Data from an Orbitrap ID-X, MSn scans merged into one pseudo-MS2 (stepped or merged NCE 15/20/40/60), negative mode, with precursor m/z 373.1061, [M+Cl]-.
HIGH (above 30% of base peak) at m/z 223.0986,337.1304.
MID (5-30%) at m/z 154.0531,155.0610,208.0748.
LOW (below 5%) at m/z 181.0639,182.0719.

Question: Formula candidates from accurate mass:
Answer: C11H15FN10O2 (+1.0 ppm), C10H19F5N4O3 (-3.1 ppm), C18H18N4O3 (-3.5 ppm); 30 CHNOPSFCl formulas within 5 ppm
Question: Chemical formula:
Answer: C18H18N4O3
Question: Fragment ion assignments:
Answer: 337.1304 C18H17N4O3-, 223.0986 C13H11N4-
Question: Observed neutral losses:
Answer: ClH (hydrogen chloride) to 337.1304
Question: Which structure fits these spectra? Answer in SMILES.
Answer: Cc1nn(-c2ccccc2)c2ncc(NC(=O)C3(O)CCOC3)cc12
